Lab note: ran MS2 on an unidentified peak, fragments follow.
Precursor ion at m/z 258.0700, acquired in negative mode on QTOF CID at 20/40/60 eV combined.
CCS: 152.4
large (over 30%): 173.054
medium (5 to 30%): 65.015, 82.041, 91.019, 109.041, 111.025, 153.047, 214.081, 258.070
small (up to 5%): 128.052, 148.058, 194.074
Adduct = [M-H]-
Formula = C10H11F2N3O3
Rdbe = 6
Smiles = OC(=O)c1cc(NC(=O)CC2CC(F)(F)C2)n[nH]1
